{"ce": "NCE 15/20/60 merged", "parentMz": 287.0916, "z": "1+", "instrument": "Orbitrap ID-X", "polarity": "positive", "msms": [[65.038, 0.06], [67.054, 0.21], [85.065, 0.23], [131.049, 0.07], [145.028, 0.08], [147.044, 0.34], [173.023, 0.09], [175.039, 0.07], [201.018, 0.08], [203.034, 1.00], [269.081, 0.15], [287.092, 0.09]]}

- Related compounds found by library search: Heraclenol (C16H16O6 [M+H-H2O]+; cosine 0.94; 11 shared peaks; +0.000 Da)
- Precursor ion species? [M+H]+
- Monoisotopic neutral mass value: 286.0841
- Determine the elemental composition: C16H14O5
- Major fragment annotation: 269.081 C16H13O4+; 203.034 C11H7O4+; 201.018 C11H5O4+; 175.039 C10H7O3+; 173.023 C10H5O3+; 85.065 C5H9O+; 67.054 C5H7+; 65.038 C5H5+
- NEUTRAL_LOSSES: H2O (water) to 269.081
- Into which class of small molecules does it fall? Coumarins and derivatives / Furanocoumarins
- Annotated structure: c1cc(=O)oc2c(OCC3OC3(C)C)c3occc3cc12
- Proper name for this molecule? Heraclenin
- Producer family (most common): Apiaceae
